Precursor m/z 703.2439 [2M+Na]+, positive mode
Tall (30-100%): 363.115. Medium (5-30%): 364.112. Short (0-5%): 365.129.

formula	C16H21FN2O3S
rdbe	7
instrument	Bruker timsTOF Pro 2
collision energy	20/40/60 eV combined
ccs	235.2
